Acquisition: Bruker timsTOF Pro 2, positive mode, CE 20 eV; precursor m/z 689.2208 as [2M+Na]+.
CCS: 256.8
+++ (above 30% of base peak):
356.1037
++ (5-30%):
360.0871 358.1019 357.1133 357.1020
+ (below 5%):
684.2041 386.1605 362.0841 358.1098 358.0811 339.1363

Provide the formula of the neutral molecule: C16H19N3O3S. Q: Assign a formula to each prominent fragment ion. 356.1037 C16H19N3NaO3S+.
